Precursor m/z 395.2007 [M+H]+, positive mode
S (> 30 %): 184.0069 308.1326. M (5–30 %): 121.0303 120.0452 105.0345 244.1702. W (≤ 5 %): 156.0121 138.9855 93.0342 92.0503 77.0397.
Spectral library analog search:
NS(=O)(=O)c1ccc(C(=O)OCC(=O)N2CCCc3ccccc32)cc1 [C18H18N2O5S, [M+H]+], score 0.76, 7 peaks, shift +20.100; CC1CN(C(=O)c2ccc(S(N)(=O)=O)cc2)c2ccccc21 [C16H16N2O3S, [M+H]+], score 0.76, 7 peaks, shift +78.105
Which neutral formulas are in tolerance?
C20H30N2O4S (+2.0 ppm), C18H32F2N2OS2 (+2.6 ppm), C19H33Cl2FN2O (-5.0 ppm), C22H31ClO4 (+5.9 ppm), C16H31F4O4P (+9.7 ppm); 84 CHNOPSFCl formulas within 10 ppm
What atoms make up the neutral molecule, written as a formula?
C20H30N2O4S
Neutral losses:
C4H9NO (morpholine) to 308.1326
Which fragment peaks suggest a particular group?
105.0345 = benzoyl
Structure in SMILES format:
CCCCC(NS(=O)(=O)c1ccc(C(=O)N2CCOCC2)cc1)C1CCC1
Instrument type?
Bruker timsTOF Pro 2
Collision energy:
40 eV
Collision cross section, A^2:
202.4
